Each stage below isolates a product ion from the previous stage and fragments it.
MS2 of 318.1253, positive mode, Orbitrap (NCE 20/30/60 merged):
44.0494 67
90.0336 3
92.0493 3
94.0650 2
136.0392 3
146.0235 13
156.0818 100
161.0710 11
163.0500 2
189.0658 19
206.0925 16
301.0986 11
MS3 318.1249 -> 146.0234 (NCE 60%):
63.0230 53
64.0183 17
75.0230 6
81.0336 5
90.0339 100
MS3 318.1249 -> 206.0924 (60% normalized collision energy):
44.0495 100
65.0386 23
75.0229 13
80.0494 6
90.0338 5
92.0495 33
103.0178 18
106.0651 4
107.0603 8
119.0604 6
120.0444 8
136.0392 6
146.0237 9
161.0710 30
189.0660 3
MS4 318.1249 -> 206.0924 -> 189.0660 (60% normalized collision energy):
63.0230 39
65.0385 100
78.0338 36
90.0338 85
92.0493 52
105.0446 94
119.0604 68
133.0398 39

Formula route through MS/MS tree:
C16H17FN3O3+ -(C8H13FN2O)-> C8H4NO2+
C16H17FN3O3+ -(C6H5FO)-> C10H12N3O2+ -(H3N)-> C10H9N2O2+
Adduct: [M+H]+
Formula: C16H16FN3O3
Smiles: NC(=O)c1cccc(NC(=O)NCCOc2ccc(F)cc2)c1
